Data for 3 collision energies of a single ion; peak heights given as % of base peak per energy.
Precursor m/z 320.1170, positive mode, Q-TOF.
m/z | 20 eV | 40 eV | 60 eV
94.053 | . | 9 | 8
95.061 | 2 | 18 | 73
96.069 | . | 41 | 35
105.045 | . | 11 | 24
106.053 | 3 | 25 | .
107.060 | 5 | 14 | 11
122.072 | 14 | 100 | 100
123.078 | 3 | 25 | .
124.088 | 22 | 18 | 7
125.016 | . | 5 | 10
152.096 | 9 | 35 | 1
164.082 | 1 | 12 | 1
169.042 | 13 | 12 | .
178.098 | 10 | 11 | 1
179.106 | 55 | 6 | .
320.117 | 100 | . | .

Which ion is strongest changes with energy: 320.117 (C16H19ClN3O2+) at the low end, 122.072 (C6H8N3+) at the high end.
1. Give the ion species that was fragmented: [M+H]+
2. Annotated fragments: 178.098 C9H12N3O+, 169.042 C9H10ClO+, 164.082 C8H10N3O+, 125.016 C7H6Cl+, 124.088 C6H10N3+, 122.072 C6H8N3+, 107.060 C6H7N2+, 106.053 C6H6N2+
3. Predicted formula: C16H18ClN3O2
4. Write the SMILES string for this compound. Cc1cc(Cl)ccc1OC(C)C(=O)N1CCc2[nH]ncc2C1
